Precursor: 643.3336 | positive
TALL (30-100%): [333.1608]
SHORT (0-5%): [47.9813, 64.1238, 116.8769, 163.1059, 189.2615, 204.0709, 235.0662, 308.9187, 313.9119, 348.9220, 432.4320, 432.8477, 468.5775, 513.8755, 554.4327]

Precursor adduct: [2M+Na]+
Elemental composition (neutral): C16H26N2O2S
Assigned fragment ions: 333.1608 C16H26N2NaO2S+
Hydrogen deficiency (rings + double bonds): 5
Instrument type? Bruker timsTOF Pro 2
Which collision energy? 20 eV
Collision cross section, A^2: 281.4
